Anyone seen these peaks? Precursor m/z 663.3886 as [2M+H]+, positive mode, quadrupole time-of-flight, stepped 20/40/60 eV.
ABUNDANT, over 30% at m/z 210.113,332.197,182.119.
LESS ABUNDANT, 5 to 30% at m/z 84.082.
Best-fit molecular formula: C18H25N3O3
Identify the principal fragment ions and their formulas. 332.197 C18H26N3O3+; 210.113 C11H16NO3+; 182.119 C10H16NO2+; 84.082 C5H10N+
Give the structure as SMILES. N1(C(=O)C2CCCO2)CCCCC1C(=O)N(C)Cc1ccncc1
